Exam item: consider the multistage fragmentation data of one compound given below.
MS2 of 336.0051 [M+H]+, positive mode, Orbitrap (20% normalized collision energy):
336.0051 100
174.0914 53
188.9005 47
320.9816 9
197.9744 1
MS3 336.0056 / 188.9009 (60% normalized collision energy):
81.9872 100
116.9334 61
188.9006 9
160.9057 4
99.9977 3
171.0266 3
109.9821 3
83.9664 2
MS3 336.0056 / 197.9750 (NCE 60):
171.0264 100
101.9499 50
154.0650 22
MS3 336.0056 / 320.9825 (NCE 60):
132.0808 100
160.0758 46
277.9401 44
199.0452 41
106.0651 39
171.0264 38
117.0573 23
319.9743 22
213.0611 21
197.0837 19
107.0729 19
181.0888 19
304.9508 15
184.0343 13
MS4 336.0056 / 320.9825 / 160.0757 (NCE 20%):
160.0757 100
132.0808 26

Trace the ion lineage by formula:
C15H15BrNOS+, minus C10H13N gives C5H2BrOS+
C15H15BrNOS+, minus CH3 gives C14H12BrNOS+, minus C4H2BrS gives C10H10NO+
FORMULA	C15H14BrNOS
SMILES	CN(C)c1ccc(C=CC(=O)c2ccc(Br)s2)cc1
